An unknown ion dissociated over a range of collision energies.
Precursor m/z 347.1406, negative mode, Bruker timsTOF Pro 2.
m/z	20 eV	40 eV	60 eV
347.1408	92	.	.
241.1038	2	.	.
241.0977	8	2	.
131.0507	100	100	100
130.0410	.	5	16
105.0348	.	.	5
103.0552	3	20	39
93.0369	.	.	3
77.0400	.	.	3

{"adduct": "[M-H]-", "fragments": "131.0507 C9H7O-; 130.0410 C9H6O-; 103.0552 C8H7-", "formula": "C21H20N2O3", "name": "N-{[4-(2-oxopyrrolidin-1-yl)phenyl]methyl}-2H-chromene-3-carboxamide", "smiles": "O=C(NCc1ccc(N2CCCC2=O)cc1)C1=Cc2ccccc2OC1"}
